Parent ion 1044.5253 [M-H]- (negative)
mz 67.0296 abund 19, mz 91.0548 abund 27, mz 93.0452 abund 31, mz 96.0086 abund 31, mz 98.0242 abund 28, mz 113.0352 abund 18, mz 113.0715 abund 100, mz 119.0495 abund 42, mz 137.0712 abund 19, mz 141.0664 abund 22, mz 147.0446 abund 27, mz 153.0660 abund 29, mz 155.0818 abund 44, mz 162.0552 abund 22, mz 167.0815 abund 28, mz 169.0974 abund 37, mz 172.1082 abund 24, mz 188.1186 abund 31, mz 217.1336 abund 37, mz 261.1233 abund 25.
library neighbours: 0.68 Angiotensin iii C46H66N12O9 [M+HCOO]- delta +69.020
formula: C50H71N13O12
fragments: 217.1336 C13H17N2O-, 98.0242 C4H4NO2-, 96.0086 C4H2NO2-
smiles: CCC(C)C(NC(=O)C(Cc1ccc(O)cc1)NC(=O)C(NC(=O)C(CCCN=C(N)N)NC(=O)C(N)CC(=O)O)C(C)C)C(=O)NC(Cc1cnc[nH]1)C(=O)N1CCCC1C(=O)NC(Cc1ccccc1)C(=O)O
name: Angiotensin ii
instrument: Orbitrap ID-X, MSn scans merged into one pseudo-MS2
collision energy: NCE 20/30/40/60 merged
